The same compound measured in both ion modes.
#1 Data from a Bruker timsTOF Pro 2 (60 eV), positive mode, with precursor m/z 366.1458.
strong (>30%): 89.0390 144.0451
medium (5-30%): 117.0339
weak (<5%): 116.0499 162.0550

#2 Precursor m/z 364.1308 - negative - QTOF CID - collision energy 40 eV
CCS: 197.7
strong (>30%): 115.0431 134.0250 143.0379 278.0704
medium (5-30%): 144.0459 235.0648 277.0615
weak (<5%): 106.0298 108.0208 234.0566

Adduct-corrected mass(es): 365.1385 from 366.1458 as [M+H]+, 365.1381 from 364.1308 as [M-H]-.
{"formula": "C20H19N3O4", "fragments": "from the [M-H]- precursor, 277.0615 C16H9N2O3-, 144.0459 C9H6NO-, 143.0379 C9H5NO-, 134.0250 C7H4NO2-, 115.0431 C8H5N-", "smiles": "CN(C)C(=O)COc1ccc(NC(=O)c2cc3ccccc3c(=O)[nH]2)cc1", "name": "N-{4-[(dimethylcarbamoyl)methoxy]phenyl}-1-oxo-1,2-dihydroisoquinoline-3-carboxamide"}
